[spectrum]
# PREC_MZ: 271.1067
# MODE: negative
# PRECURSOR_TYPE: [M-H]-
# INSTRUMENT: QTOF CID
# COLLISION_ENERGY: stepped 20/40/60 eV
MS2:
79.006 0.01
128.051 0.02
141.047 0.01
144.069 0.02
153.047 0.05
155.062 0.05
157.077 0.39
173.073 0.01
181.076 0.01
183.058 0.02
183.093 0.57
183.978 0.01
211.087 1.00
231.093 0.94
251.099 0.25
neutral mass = 272.1136
precursor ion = C13H14F3N2O-
fragments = 251.099 C13H13F2N2O-, 231.093 C13H12FN2O-, 211.087 C13H11N2O-, 157.077 C10H9N2-, 155.062 C10H7N2-
neutral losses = FH (hydrogen fluoride) to 251.099
formula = C13H15F3N2O
rdbe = 6
groups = amide, aniline nitrogen, benzene ring, trifluoromethyl
smiles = O=C(CCC(F)(F)F)Nc1ccc2c(c1)CCCN2
name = 4,4,4-trifluoro-N-(1,2,3,4-tetrahydroquinolin-6-yl)butanamide
